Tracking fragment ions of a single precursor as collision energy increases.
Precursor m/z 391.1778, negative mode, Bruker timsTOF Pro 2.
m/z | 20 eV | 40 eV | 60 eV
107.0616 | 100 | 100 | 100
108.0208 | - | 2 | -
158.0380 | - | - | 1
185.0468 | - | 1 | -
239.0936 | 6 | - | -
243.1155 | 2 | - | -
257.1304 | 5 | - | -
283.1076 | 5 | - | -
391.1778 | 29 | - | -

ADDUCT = [M-H]-
FRAGMENTS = 107.0616 C6H7N2-
FORMULA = C22H24N4O3
SMILES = O(c1ccc(OCCC)cc1)c1ncccc1CNC(=O)Nc1ccncc1C
NAME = 1-(3-methylpyridin-4-yl)-3-{[2-(4-propoxyphenoxy)pyridin-3-yl]methyl}urea
